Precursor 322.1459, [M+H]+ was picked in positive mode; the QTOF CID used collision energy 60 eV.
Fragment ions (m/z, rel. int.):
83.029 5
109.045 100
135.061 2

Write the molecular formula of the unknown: C17H20FNO4. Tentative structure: O=C(O)C1CN(C(=O)C2(c3cccc(F)c3)CCCC2)CCO1. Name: 4-[1-(3-fluorophenyl)cyclopentanecarbonyl]morpholine-2-carboxylic acid.
